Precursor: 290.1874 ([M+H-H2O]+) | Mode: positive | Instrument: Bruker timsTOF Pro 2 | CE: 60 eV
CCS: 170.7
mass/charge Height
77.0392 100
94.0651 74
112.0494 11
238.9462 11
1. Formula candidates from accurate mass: C14H30NO4P (-1.8 ppm), C16H25N3O3 (+3.6 ppm), C14H27F2N3S (+4.3 ppm), C11H26ClN7O (+6.4 ppm), C21H25NO (-9.5 ppm); 15 CHNOPSFCl formulas within 10 ppm
2. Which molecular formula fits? C16H25N3O3
3. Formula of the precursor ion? C16H24N3O2+
4. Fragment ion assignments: 112.0494 C4H6N3O+; 94.0651 C6H8N+; 77.0392 C6H5+
5. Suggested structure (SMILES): O=C(CCc1nc(C2CCCC2)no1)NC1CCCCC1O
